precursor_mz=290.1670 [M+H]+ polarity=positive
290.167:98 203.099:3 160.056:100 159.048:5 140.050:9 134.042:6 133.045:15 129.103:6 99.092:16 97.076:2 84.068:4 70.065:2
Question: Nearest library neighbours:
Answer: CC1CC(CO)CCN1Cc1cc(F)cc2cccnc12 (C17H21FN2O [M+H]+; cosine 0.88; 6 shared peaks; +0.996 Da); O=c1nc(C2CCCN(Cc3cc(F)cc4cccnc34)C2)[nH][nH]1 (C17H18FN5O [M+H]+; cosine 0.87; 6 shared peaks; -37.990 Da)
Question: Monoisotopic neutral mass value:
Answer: 289.1590
Question: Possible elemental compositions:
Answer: C18H24ClN (0.0 ppm), C16H20FN3O (+2.4 ppm), C11H23N5O2S (+8.6 ppm); 13 CHNOPSFCl formulas within 10 ppm
Question: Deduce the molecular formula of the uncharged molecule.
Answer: C16H20FN3O
Question: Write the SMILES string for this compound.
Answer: OCCN1CCN(Cc2cc(F)cc3cccnc23)CC1
Question: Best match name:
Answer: 2-{4-[(6-fluoroquinolin-8-yl)methyl]piperazin-1-yl}ethan-1-ol
Question: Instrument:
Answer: Bruker timsTOF Pro 2
Question: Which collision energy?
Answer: 20/40/60 eV combined
Question: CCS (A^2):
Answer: 165.1
